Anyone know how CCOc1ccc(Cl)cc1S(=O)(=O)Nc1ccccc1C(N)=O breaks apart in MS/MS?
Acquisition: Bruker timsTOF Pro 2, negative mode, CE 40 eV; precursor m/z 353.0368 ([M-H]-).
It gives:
m/z 117.046 I 14 C7H5N2-
m/z 125.988 I 16
m/z 135.056 I 7 C7H7N2O-
m/z 141.983 I 55
m/z 181.053 I 10
m/z 190.019 I 13
m/z 216.022 I 100
m/z 243.033 I 8
m/z 259.028 I 40
m/z 260.035 I 22
m/z 279.984 I 8 C12H7ClNO3S-
m/z 281.999 I 12 C12H9ClNO3S-
m/z 306.994 I 11 C13H8ClN2O3S-
m/z 322.990 I 10 C13H8ClN2O4S-
m/z 325.005 I 21 C13H10ClN2O4S-
m/z 353.035 I 20 C15H14ClN2O4S-
CCS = 173.1
